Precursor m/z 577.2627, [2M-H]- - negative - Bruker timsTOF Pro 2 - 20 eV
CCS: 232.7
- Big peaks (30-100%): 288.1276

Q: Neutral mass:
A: 289.1348
Q: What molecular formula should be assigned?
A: C13H23NO4S
